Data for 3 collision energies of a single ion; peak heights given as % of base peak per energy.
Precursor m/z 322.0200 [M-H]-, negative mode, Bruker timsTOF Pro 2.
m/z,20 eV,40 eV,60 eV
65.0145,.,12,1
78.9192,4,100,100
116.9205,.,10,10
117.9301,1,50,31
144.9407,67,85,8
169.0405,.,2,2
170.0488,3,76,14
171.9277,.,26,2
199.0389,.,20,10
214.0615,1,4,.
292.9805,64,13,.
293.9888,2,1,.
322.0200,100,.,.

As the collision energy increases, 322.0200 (C13H13BrN3O2-) gives way to 78.9192 (Br-) as the dominant ion.
1. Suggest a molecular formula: C13H14BrN3O2
2. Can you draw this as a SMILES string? CCOc1ccc(NC(=O)c2[nH]ncc2Br)cc1C
